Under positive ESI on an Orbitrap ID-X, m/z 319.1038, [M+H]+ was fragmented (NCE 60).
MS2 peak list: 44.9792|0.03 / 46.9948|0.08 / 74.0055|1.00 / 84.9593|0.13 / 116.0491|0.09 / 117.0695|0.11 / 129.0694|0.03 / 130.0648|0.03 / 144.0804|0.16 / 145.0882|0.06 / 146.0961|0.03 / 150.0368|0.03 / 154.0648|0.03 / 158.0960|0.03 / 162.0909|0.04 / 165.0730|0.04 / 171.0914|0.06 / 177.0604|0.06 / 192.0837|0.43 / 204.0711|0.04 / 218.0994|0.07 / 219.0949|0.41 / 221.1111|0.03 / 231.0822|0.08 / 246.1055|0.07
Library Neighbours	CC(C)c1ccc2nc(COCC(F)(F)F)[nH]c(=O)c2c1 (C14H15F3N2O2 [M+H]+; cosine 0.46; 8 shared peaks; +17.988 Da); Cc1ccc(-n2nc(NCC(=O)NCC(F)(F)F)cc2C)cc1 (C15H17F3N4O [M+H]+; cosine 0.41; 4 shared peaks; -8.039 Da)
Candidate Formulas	C14H14N4O5 (+0.3 ppm), C15H18N4S2 (-2.4 ppm), C9H15ClN8O3 (+3.0 ppm), C7H11F5N8O (-3.4 ppm); 33 CHNOPSFCl formulas within 5 ppm
Formula	C15H18N4S2
Smiles	CSc1nncc(-c2cc3c(c(SC)n2)CCCCC3)n1
